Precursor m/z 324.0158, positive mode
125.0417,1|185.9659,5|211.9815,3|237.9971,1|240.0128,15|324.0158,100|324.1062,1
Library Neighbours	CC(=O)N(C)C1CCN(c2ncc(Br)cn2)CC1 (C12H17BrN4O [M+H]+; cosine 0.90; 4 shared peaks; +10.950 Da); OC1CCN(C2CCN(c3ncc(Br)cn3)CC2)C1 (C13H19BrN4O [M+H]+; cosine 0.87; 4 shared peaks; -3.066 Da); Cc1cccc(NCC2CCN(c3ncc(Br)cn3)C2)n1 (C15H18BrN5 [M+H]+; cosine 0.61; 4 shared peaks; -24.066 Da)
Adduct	[M+H]+
Formula	C13H14BrN3S
Smiles	Brc1cnc(N2CCC(c3ccsc3)CC2)nc1
Instrument	Orbitrap ID-X
Collision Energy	20% (normalized)
